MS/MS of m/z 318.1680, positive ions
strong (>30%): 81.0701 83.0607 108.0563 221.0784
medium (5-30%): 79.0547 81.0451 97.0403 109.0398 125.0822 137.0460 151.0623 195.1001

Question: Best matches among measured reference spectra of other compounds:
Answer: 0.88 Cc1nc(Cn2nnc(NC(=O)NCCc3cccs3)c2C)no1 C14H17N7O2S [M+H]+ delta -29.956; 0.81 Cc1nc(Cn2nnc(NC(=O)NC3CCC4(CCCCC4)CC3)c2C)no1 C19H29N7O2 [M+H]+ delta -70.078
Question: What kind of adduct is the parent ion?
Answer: [M+H]+
Question: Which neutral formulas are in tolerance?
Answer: C14H19N7O2 (+2.2 ppm), C22H20FN (+8.7 ppm), C8H24ClN7O4 (+9.1 ppm), C13H26F3NO2S (-9.2 ppm); 31 CHNOPSFCl formulas within 10 ppm
Question: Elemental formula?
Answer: C14H19N7O2
Question: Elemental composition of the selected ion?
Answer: C14H20N7O2+
Question: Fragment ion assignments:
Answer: 221.0784 C8H9N6O2+; 195.1001 C7H11N6O+; 137.0460 C5H5N4O+; 109.0398 C5H5N2O+; 83.0607 C4H7N2+; 81.0701 C6H9+; 81.0451 C4H5N2+; 79.0547 C6H7+
Question: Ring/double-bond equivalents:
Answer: 9
Question: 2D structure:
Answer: Cc1nc(Cn2nnc(NC(=O)NC3CC=CCC3)c2C)no1
Question: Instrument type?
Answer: Bruker timsTOF Pro 2
Question: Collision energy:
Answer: 40 eV
Question: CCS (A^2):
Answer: 182.5
